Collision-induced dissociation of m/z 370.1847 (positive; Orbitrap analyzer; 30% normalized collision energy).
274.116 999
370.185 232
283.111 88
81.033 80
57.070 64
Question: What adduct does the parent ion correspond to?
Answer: [M+Na]+
Question: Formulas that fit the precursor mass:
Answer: C15H27F2N5S (-0.1 ppm), C17H25N5O3 (-0.7 ppm), C11H26N9O2P (+2.2 ppm); 13 CHNOPSFCl formulas within 5 ppm
Question: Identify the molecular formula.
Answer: C17H25N5O3
Question: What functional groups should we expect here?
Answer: amide, piperidine, pyrazole
Question: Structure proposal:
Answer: Cc1cc(C)n(CCC(=O)N2CCCC(OCc3nc(C)no3)C2)n1
Question: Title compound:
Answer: 3-(3,5-DIMETHYL-1H-PYRAZOL-1-YL)-1-{3-[(3-METHYL-1,2,4-OXADIAZOL-5-YL)METHOXY]PIPERIDIN-1-YL}PROPAN-1-ONE
